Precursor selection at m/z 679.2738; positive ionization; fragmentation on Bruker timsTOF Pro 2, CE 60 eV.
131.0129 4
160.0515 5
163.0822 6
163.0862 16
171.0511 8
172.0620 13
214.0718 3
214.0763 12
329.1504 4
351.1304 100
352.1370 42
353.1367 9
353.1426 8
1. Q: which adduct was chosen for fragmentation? [2M+Na]+
2. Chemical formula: C18H20N2O4
3. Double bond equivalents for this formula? 10
4. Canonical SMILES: CCOc1ccccc1OCC(=O)N1CC(C)Oc2ncccc21
5. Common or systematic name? 2-(2-ethoxyphenoxy)-1-{3-methyl-1H,2H,3H-pyrido[2,3-b][1,4]oxazin-1-yl}ethan-1-one
